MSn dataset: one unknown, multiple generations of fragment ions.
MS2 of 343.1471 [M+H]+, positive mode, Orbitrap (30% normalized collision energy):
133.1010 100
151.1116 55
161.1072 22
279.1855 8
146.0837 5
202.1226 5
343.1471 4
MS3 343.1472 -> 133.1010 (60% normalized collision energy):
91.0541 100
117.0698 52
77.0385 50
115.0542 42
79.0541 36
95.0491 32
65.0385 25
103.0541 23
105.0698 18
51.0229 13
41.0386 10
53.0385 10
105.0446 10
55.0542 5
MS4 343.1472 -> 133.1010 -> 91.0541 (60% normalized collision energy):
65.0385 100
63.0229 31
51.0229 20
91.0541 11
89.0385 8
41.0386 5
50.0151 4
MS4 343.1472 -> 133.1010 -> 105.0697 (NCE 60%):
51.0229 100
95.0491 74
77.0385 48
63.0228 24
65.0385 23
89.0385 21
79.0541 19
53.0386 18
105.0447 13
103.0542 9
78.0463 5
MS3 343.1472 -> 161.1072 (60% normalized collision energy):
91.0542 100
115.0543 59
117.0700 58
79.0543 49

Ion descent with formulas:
C19H23N2O2S+ -(C9H10N2O2S)-> C10H13+ -(C3H6)-> C7H7+
C19H23N2O2S+ -(C9H10N2O2S)-> C10H13+ -(C2H4)-> C8H9+
Formula: C19H22N2O2S
Smiles: Cc1cc2ncn(S(=O)(=O)c3c(C)c(C)cc(C)c3C)c2cc1C
